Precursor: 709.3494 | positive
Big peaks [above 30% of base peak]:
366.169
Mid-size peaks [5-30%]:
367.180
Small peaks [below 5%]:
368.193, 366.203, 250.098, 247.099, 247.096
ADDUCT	[2M+Na]+
NEUTRAL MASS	343.1797
FORMULA	C21H21N5
RDBE	14
GROUPS	pyridine, pyrimidine
SMILES	c1ccc(-c2nc3c(c(NCC4CCc5cccnc54)n2)CCC3)nc1
INSTRUMENT	Bruker timsTOF Pro 2
COLLISION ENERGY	60 eV
CCS	278.9
